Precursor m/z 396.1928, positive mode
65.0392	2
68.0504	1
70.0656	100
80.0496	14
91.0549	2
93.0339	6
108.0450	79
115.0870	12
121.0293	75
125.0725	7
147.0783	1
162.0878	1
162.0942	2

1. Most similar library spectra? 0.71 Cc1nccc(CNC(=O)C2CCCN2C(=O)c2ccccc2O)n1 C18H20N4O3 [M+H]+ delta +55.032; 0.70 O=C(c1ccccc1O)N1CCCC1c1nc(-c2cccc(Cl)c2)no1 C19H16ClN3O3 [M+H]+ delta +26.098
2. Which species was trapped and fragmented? [M+H]+
3. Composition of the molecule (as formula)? C22H25N3O4
4. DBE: 12
5. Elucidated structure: O=C(NCc1ccc(OCC2CC2)nc1)C1CCCN1C(=O)c1ccccc1O
6. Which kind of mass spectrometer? Bruker timsTOF Pro 2
7. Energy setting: 60 eV
8. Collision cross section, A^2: 191.4
